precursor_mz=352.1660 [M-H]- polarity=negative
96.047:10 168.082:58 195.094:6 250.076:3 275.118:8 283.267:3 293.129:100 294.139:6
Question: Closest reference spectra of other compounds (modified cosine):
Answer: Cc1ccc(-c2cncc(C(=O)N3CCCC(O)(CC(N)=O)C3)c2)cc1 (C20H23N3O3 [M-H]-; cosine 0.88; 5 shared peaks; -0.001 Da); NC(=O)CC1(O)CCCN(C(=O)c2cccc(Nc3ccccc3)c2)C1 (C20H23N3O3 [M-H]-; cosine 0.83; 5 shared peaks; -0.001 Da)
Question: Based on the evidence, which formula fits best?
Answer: C20H23N3O3
Question: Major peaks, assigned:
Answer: 294.139 C18H18N2O2-, 293.129 C18H17N2O2-, 275.118 C18H15N2O-, 195.094 C13H11N2-, 168.082 C12H10N-, 96.047 C5H6NO-
Question: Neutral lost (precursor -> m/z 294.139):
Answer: C2H4NO
Question: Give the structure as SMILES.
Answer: OC1(CC(N)=O)CCCN(C(=O)c2cncc(-c3cccc(C)c3)c2)C1
Question: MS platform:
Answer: Bruker timsTOF Pro 2
Question: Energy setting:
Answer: 40 eV
Question: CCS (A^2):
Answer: 192.2
